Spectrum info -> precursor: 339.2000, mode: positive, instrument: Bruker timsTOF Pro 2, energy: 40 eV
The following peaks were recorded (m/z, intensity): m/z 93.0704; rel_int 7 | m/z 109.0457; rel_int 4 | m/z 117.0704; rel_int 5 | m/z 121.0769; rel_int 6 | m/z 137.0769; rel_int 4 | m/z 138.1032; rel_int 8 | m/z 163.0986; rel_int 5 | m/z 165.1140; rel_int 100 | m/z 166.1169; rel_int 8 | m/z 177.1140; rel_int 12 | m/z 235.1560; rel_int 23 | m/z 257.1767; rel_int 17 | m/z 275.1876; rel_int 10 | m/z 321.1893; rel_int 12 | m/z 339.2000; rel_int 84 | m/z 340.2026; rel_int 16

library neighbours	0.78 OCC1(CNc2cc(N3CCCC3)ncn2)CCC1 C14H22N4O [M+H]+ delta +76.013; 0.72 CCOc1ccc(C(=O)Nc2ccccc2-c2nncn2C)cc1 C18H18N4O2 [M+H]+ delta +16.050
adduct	[M+H]+
formula	C17H24F2N4O
fragments	321.1893 C17H23F2N4+; 275.1876 C15H23N4O+; 235.1560 C12H19N4O+; 177.1140 C9H13N4+; 165.1140 C8H13N4+
neutral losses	H2O (water) to 321.1893
smiles	OCC1(CNc2cc(N3CCCC3)ncn2)CC2(CC(F)(F)C2)C1
name	[6,6-difluoro-2-({[6-(pyrrolidin-1-yl)pyrimidin-4-yl]amino}methyl)spiro[3.3]heptan-2-yl]methanol
